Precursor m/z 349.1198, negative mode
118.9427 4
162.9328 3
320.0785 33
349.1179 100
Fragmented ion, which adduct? [M-H]-. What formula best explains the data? C20H18N2O4. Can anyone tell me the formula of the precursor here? C20H17N2O4-. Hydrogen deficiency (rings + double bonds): 13. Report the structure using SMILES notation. c1(=O)[nH]c(-c2cccc(OCC)c2O)nc2c1Cc1cccc(C)c1O2. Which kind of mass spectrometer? Orbitrap ID-X. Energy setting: NCE 20%.
